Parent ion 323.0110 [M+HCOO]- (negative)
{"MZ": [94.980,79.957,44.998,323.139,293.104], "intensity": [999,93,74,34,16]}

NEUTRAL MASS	278.0130
FORMULA	C6H14O8S2
PRECURSOR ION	C7H15O10S2-
CLASS	Organosulfonic acids and derivatives
NAME	Treosulfan
SMILES	CS(=O)(=O)OCC(O)C(O)COS(C)(=O)=O
INSTRUMENT	Orbitrap ID-X
COLLISION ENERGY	merged NCE 15/20/60
